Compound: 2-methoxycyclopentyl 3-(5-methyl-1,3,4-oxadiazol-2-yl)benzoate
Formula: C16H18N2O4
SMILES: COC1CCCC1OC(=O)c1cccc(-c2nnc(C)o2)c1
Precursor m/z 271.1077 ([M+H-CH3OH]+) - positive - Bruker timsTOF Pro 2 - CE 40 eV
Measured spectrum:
MZ = np.array([205.0611,187.0503,163.0517,162.0552,159.0559,149.0228,118.0293,90.0338])
i = np.array([29,100,35,25,77,34,63,73])
assignment = ["C10H9N2O3+","C10H7N2O2+","C8H7N2O2+","","C9H7N2O+","","",""]
